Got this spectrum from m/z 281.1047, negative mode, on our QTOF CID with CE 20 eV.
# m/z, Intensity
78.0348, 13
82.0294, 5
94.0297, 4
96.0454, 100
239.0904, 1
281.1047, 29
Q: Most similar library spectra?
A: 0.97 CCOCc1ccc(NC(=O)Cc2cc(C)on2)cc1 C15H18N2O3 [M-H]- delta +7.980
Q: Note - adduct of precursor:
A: [M-H]-
Q: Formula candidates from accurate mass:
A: C15H14N4O2 (+1.1 ppm), C12H15FN4O3 (-3.0 ppm), C10H15ClN8 (+4.1 ppm), C12H20F2O3S (+6.6 ppm); 27 CHNOPSFCl formulas within 10 ppm
Q: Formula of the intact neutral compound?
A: C15H14N4O2
Q: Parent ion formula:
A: C15H13N4O2-
Q: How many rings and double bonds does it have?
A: 11
Q: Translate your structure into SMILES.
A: Cc1cc(CC(=O)Nc2ccnn2-c2ccccc2)no1
